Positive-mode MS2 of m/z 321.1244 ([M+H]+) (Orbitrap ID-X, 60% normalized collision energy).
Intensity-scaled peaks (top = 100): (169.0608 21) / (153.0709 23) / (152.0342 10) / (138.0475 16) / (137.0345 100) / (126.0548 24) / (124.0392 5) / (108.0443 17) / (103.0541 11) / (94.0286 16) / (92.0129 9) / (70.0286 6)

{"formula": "C16H17FN2O4", "groups": "amide; methoxy; benzene ring; pyridine; aryl fluoride", "smiles": "c1(=O)cc(OC)c(C(=O)NC(C)c2ccc(OC)c(F)c2)c[nH]1"}
